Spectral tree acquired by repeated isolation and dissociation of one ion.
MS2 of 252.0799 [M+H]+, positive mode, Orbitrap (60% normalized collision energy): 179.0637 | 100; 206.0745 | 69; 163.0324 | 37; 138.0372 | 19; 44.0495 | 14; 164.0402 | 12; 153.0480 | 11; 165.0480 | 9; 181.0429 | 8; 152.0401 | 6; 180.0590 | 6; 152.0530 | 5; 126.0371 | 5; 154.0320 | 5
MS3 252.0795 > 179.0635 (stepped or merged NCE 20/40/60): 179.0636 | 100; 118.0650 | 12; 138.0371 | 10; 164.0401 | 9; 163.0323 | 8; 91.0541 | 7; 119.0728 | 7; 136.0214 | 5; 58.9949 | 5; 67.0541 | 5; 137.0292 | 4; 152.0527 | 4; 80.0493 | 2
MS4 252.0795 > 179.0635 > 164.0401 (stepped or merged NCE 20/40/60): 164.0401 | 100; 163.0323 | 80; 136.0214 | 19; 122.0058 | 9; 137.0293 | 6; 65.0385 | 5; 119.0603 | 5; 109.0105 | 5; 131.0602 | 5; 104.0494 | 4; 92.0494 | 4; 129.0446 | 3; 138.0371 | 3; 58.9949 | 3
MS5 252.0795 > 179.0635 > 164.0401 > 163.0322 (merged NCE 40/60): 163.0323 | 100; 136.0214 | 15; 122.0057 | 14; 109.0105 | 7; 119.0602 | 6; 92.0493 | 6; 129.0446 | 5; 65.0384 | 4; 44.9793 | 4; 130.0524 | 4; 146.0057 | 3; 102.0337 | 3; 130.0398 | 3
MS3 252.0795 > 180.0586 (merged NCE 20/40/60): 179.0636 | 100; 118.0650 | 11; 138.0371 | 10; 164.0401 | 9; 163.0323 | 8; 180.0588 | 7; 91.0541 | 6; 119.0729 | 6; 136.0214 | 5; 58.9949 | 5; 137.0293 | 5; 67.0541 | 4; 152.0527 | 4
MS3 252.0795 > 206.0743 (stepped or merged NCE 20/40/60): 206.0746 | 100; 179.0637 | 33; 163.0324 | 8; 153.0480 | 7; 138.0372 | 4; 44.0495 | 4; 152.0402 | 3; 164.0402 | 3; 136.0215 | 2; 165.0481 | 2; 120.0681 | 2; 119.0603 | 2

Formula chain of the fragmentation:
C11H14N3O2S+ -(C3H4O2)-> C8H10N3S+
C11H14N3O2S+ -(CH2O2)-> C10H12N3S+
Q: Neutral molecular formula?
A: C11H13N3O2S
Q: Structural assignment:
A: Cc1sc2ncnc(NC(C)C(=O)O)c2c1C
